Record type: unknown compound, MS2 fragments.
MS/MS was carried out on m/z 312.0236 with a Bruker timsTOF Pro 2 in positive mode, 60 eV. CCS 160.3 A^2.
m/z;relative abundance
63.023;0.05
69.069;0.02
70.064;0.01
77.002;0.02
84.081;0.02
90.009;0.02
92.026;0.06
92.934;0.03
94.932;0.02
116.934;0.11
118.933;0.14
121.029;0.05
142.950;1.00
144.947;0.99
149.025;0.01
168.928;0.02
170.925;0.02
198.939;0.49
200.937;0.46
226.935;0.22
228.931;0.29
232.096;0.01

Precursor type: [M+H]+. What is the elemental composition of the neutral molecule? C13H14BrNO3. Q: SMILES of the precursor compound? O=C(c1cc(Br)c2c(c1)OCO2)N1CCCCC1. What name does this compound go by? 1-(7-bromo-1,3-dioxaindane-5-carbonyl)piperidine.
